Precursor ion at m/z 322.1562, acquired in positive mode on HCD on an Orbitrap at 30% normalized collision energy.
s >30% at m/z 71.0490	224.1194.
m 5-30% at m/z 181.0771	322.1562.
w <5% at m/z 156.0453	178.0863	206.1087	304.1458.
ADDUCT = [M+H]+
FORMULA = C16H20FN3O3
FRAGMENTS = 304.1458 C16H19FN3O2+, 224.1194 C11H15FN3O+, 181.0771 C9H10FN2O+, 178.0863 C10H12NO2+, 71.0490 C4H7O+
NEUTRAL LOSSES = H2O (water) to 304.1458
SMILES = Cc1cnc(C(=O)N2CCN(C(=O)C3CCCO3)CC2)c(F)c1
